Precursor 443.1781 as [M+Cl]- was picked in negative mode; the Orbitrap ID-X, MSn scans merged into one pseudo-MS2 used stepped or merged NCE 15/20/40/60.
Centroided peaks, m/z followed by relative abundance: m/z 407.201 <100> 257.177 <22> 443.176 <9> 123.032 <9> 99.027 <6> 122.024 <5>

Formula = C21H32N2O4S
Fragments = 407.201 C21H31N2O4S-, 99.027 C5H7S-
Neutral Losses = ClH (hydrogen chloride) to 407.201
Rdbe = 7
Smiles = CCCCC1CCC(C(=O)Nc2ccc(S(=O)(=O)N3CCOCC3)cc2)CC1
Name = 4-butyl-N-[4-(morpholin-4-ylsulfonyl)phenyl]cyclohexanecarboxamide
